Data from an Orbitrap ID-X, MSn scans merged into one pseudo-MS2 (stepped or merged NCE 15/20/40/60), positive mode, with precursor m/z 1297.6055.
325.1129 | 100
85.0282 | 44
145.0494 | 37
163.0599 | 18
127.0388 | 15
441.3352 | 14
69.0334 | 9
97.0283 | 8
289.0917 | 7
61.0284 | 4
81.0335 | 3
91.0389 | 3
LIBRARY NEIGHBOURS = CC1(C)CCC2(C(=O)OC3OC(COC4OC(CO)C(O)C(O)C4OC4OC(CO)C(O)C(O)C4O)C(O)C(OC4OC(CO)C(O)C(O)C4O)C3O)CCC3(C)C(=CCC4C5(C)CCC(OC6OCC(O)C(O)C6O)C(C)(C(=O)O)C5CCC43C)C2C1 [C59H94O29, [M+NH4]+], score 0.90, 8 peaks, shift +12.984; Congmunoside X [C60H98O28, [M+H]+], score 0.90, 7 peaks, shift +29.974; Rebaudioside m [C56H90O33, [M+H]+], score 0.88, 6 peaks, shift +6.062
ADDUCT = [M+H]+
NEUTRAL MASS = 1296.5986
FORMULA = C60H96O30
NP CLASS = Terpenoids; Triterpenoids
SMILES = CC1(C)CCC2(C(=O)OC3OC(COC4OC(CO)C(O)C(O)C4OC4OC(CO)C(O)C(O)C4O)C(O)C(OC4OC(CO)C(O)C(O)C4O)C3O)CCC3(C)C(=CCC4C5(C)CCC(O)C(C)(C(=O)OC6OC(CO)C(O)C(O)C6O)C5CCC43C)C2C1
